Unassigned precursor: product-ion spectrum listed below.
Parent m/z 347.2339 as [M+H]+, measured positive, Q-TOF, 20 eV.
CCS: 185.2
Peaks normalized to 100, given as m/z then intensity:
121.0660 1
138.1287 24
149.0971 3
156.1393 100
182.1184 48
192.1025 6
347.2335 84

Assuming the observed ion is [M+H]+, M is 347.2339 - 1.0073 = 346.2266 Da.
Within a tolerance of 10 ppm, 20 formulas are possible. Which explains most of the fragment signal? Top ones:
C13H30N8OS +0.9 ppm, 100%
C20H30N2O3 +2.8 ppm, 100%
C15H31ClN6O +5.3 ppm, 98%
C14H31N6O2P +5.8 ppm, 100%
Tied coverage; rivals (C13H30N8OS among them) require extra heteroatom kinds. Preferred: C20H30N2O3, +2.8 ppm, RDBE 7.
Explaining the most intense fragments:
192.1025 C11H14NO2+, loss of C9H17NO
182.1184 C10H16NO2+, loss of C10H15NO
156.1393 C9H18NO+, loss of C11H13NO2
149.0971 C10H13O+, loss of C10H18N2O2
138.1287 C9H16N+, loss of C11H15NO3
With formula C20H30N2O3, the structure that explains the spectrum is CCOc1ccccc1CCNC(=O)N1CCC(C2CCCO2)CC1.
